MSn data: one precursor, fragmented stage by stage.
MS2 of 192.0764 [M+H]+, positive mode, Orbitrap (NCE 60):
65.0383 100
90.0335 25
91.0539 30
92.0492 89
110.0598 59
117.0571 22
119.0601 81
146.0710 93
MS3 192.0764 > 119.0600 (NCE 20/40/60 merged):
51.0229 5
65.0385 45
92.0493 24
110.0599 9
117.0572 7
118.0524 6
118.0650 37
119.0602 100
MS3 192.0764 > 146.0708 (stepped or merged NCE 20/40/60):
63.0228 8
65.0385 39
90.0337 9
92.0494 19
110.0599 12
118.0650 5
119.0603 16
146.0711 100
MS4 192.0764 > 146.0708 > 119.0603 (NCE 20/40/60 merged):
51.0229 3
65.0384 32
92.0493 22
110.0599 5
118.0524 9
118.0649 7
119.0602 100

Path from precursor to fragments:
C9H10N3O2+ -(CH2O2)-> C8H8N3+ -(CHN)-> C7H7N2+
Which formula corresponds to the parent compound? C9H9N3O2
Which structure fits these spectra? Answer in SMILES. Cc1cnc2c(cnn2CC(=O)O)c1
